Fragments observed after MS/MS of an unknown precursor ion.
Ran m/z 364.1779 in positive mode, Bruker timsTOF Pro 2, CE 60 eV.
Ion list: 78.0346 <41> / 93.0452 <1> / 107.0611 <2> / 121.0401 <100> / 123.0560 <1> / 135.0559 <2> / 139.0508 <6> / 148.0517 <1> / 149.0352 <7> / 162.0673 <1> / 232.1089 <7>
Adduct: [M+H]+
Fragments: 232.1089 C12H14N3O2+, 149.0352 C7H5N2O2+, 121.0401 C6H5N2O+, 78.0346 C5H4N+
Formula: C20H21N5O2
Smiles: Cc1nc2ccccc2n1CC1CCCN1C(=O)c1ccc(C(N)=O)cn1
Name: 6-{2-[(2-methyl-1H-1,3-benzodiazol-1-yl)methyl]pyrrolidine-1-carbonyl}pyridine-3-carboxamide
